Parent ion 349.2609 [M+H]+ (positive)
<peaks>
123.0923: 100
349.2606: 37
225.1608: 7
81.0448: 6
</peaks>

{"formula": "C19H32N4O2", "fragments": "225.1608 C12H21N2O2+, 123.0923 C7H11N2+, 81.0448 C4H5N2+", "smiles": "CC(C)n1cc(CN2CCCN(C(=O)CCC3CCCO3)CC2)cn1", "instrument": "Bruker timsTOF Pro 2", "collision_energy": "20 eV", "ccs": "182.3"}
